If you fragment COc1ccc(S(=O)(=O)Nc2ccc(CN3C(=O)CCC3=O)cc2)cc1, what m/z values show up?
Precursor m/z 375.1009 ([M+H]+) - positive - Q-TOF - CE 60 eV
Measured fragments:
strong (>30%): 175.0872 [C10H11N2O+] 106.0657 [C7H8N+]
medium (5-30%): 147.0564 [C8H7N2O+] 119.0606 [C7H7N2+] 132.0815 [C9H10N+] 77.0391 [C6H5+] 92.0261 [C6H4O+] 147.0922 [C9H11N2+] 134.0839 [C8H10N2+] 107.0498 [C7H7O+] 130.0650 [C9H8N+]
weak (<5%): 160.0768 [C10H10NO+] 196.0761 120.0685 [C7H8N2+] 121.0764 [C7H9N2+] 94.0655 [C6H8N+]
CCS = 193.5
